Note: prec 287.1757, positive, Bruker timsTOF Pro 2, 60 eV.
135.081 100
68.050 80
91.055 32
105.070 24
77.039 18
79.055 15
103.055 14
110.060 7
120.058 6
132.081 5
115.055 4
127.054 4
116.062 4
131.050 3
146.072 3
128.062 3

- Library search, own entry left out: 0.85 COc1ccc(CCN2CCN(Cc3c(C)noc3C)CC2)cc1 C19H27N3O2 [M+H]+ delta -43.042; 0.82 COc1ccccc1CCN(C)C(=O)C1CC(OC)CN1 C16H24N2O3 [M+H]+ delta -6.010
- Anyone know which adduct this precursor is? [M+H]+
- Which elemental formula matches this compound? C17H22N2O2
- Main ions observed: 135.081 C9H11O+, 105.070 C8H9+, 91.055 C7H7+, 77.039 C6H5+, 68.050 C4H6N+
- Telltale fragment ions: 91.055 = benzyl/tropylium; 77.039 = phenyl
- Rings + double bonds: 8
- Structure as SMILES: COc1ccc2c(c1)CCCN(Cc1c(C)noc1C)C2
